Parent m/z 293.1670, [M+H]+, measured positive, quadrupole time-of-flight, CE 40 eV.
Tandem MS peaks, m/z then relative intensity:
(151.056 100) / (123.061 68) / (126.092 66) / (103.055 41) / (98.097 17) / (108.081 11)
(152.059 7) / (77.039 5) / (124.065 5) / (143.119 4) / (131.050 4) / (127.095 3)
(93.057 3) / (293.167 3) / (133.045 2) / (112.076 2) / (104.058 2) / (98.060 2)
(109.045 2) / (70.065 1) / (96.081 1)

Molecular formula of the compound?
C16H21FN2O2
Elucidated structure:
CN1CCC(C(=O)NC2CCOc3c(F)cccc32)CC1
